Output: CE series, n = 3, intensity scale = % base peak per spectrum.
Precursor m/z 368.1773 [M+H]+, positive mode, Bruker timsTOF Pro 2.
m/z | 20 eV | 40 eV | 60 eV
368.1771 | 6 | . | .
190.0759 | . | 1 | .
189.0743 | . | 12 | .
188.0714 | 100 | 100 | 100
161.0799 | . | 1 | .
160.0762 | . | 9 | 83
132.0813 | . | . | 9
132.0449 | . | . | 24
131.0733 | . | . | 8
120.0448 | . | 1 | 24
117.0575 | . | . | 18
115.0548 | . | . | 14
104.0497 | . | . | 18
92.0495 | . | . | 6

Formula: C21H22FN3O2
Smiles: O=C(c1ccc(N2CCCC2=O)cc1)N1CCN(c2ccccc2F)CC1
